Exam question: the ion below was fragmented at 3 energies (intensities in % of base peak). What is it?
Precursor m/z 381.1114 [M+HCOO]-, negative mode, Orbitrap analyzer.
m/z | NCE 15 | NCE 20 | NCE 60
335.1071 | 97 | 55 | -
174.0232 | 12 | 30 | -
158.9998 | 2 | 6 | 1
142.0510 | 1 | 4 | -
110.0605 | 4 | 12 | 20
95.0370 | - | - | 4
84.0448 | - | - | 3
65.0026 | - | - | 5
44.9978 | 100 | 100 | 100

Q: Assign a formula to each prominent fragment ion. 335.1071 C16H19N2O4S-; 174.0232 C6H8NO3S-; 110.0605 C6H8NO-. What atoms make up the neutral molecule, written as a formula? C16H20N2O4S. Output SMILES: CN(C)S(=O)(=O)c1ccc(C(=O)NCCCc2ccccc2)o1.
